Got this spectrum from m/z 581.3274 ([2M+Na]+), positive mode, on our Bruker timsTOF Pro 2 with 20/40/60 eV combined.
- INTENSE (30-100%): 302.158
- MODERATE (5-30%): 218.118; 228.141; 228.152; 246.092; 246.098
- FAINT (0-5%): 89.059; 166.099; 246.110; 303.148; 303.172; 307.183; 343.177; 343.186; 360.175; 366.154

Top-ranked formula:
C13H21N5O2
Product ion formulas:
302.158 C13H21N5NaO2+; 246.098 C11H12N5O2+
Proposed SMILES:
CCN1CC(C(=O)Nc2ncnn2C(C)(C)C)CC1=O
